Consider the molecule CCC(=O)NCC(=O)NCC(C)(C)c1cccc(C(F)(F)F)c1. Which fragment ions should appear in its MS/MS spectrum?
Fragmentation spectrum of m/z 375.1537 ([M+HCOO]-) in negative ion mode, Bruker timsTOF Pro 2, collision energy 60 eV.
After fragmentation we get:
105.013:2.8%
112.042:4.8%
143.012:7.8%
145.051:3.2%
163.016:19.9%
167.069:10.5%
187.074:100.0%
Ion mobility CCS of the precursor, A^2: 184.5
